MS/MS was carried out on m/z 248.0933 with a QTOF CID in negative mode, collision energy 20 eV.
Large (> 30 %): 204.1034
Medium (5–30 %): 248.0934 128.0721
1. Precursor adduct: [M-H]-
2. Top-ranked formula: C13H15NO4
3. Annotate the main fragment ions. 204.1034 C12H14NO2-, 128.0721 C6H10NO2-
4. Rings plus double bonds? 7
5. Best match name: 3-(2-cyclopropyl-2-methoxyacetamido)benzoic acid
6. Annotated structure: C1CC1C(OC)C(=O)Nc1cccc(C(=O)O)c1
